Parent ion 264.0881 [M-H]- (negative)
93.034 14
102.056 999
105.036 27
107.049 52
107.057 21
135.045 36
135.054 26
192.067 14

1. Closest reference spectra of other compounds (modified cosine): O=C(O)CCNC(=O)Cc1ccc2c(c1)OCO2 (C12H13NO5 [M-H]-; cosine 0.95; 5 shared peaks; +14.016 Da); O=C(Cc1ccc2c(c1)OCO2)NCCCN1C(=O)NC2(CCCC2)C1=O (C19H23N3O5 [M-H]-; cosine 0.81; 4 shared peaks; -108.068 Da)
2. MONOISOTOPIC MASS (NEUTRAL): 265.0950
3. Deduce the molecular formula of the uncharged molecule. C13H15NO5
4. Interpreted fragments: 135.045 C8H7O2-, 107.049 C7H7O-, 102.056 C4H8NO2-
5. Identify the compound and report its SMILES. CN(CCC(=O)O)C(=O)Cc1ccc2c(c1)OCO2
6. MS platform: Bruker timsTOF Pro 2
7. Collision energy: 20/40/60 eV combined
8. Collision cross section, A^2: 166.3
